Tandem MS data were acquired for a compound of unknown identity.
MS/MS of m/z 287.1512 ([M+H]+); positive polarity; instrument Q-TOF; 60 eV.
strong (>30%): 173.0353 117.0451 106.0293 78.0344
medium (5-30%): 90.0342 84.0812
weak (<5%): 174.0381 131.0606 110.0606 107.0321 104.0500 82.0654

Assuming [M+H]+, subtracting the adduct gives 287.1512 - 1.0073 = 286.1439 Da for the neutral.
Even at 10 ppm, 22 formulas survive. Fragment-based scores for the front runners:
C12H19FN4O3 -0.7 ppm, 68%
C8H18N10S +0.9 ppm, 67%
C15H18N4O2 +3.3 ppm, 97%
C10H19ClN8 +6.3 ppm, 86%
C8H15FN10O +8.7 ppm, 77%
C15H18N4O2 explains the most fragment signal, so it is taken as the formula (+3.3 ppm, 9 rings plus double bonds).
Consistent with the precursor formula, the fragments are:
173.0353 C9H5N2O2+, loss of C6H14N2
117.0451 C7H5N2+, loss of C8H14N2O2
106.0293 C6H4NO+, loss of C9H15N3O
90.0342 C6H4N+, loss of C9H15N3O2
78.0344 C5H4N+, loss of C10H15N3O2
So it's CNCC1CCCN1C(=O)c1cc(-c2ccncc2)on1, which fits C15H18N4O2.
